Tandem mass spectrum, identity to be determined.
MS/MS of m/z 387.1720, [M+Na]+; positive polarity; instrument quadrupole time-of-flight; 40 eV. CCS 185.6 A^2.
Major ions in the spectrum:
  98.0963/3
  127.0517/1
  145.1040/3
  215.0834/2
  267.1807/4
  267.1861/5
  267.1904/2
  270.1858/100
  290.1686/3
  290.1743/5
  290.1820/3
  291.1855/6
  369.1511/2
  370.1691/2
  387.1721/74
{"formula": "C19H28N2O3S", "smiles": "CS(=O)(=O)NCC1CCCCN1C(=O)Cc1ccc2c(c1)CCCC2"}
